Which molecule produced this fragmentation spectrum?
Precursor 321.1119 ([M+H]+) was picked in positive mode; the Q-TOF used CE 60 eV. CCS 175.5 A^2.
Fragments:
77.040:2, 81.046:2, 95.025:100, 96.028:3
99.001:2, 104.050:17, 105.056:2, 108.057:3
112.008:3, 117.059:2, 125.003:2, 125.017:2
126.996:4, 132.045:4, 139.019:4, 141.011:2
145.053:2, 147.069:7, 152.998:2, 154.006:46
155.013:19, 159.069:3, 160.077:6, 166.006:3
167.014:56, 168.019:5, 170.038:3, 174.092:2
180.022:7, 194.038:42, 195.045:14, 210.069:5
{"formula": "C15H17ClN4O2", "smiles": "COc1ccc(Cl)cc1N1CCC(NC(=O)c2cn[nH]c2)C1"}
